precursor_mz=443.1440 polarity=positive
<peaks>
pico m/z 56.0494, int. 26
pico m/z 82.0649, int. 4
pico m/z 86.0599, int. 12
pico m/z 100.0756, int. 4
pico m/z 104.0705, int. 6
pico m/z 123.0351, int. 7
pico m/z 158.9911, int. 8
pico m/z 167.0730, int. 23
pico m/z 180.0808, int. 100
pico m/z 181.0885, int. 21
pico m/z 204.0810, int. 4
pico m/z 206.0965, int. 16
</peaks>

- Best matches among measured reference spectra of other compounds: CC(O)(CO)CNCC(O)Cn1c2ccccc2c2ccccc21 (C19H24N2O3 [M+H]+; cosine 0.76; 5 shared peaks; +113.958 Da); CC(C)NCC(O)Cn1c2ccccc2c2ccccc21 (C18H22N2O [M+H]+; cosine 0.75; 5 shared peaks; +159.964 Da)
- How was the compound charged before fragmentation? [M+H]+
- Assigned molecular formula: C23H23FN2O4S
- What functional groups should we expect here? alcohol; sulfonamide; benzene ring; indole; aryl fluoride
- Propose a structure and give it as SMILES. O=S(=O)(c1ccc(F)cc1)N(CCO)CC(O)Cn1c2ccccc2c2ccccc21
- Instrument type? Orbitrap ID-X
- Energy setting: 60% (normalized)
